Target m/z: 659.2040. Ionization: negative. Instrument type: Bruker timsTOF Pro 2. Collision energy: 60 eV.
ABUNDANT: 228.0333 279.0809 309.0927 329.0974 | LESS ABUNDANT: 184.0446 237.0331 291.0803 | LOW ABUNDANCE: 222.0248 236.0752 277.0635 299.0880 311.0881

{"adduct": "[2M-H]-", "formula": "C14H19FN2O4S", "fragments": "279.0809 C13H15N2O3S-", "smiles": "Cc1cc(S(N)(=O)=O)cc(C(=O)N2CC(F)CC2CO)c1C"}
